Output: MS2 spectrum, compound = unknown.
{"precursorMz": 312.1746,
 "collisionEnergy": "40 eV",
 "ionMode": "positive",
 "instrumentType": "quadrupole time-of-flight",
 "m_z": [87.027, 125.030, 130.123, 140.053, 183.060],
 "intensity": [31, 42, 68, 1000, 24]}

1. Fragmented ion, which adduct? [M+H]+
2. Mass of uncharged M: 311.1667
3. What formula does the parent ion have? C15H26N3O2S+
4. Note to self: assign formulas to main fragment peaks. 140.053 C7H10NS+, 130.123 C7H16NO+, 125.030 C6H7NS+
5. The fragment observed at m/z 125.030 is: C6H7NS+
6. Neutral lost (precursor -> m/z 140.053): C8H16N2O2
7. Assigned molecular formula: C15H25N3O2S
8. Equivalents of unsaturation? 5
9. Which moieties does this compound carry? urea; morpholine; thiazole
10. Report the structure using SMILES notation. CCc1cnc(C(C)NC(=O)N2CCOC(C)(CC)C2)s1
